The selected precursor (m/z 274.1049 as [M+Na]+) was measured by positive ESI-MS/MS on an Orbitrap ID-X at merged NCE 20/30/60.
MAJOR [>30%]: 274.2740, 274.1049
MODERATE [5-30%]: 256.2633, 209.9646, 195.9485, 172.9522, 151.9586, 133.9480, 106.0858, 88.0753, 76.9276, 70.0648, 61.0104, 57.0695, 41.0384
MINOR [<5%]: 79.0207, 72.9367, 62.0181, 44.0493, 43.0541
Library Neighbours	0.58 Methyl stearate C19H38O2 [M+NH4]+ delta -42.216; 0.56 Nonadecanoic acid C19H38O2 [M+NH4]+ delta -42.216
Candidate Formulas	C13H17NO4 (-0.3 ppm), C11H19F2NOS (+0.5 ppm), C8H18ClN5O2 (+3.1 ppm), C7H18N5O3P (+3.8 ppm); 5 CHNOPSFCl formulas within 5 ppm
Formula	C13H17NO4
Fragments	88.0753 C4H10NO+; 70.0648 C4H8N+; 57.0695 C4H9+
Smiles	Cc1cc(C)c(C(=O)N2CCC(C)(C(=O)O)C2)o1
